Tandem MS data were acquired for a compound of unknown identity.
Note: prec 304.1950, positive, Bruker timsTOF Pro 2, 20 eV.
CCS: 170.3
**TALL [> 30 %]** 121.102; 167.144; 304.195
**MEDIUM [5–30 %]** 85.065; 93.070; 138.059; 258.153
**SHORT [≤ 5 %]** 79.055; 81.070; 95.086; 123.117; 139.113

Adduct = [M+H]+
Neutral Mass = 303.1868
Precursor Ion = C15H30NO3S+
Fragments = 258.153 C13H24NO2S+, 167.144 C11H19O+, 121.102 C9H13+, 93.070 C7H9+, 85.065 C5H9O+
Neutral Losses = C2H6O (ethanol) to 258.153
Formula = C15H29NO3S
Rdbe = 2
Groups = tertiary amine
Smiles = CCOC1CC(N(C)CCS(C)(=O)=O)C12CCCCC2
